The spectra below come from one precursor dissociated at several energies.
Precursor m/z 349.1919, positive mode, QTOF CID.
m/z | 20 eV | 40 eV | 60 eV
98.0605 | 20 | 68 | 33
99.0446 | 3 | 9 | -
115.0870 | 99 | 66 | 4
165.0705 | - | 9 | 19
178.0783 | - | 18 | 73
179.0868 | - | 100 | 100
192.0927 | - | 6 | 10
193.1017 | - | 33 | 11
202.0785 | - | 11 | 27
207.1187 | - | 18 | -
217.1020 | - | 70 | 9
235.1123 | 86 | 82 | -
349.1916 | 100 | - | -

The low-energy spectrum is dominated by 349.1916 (C22H25N2O2+), the high-energy spectrum by 179.0868 (C14H11+).
adduct: [M+H]+
formula: C22H24N2O2
smiles: O=C1CCC(NC(=O)CCCc2ccc3c(c2)-c2ccccc2C3)CN1
name: 4-(9H-fluoren-3-yl)-N-(6-oxopiperidin-3-yl)butanamide
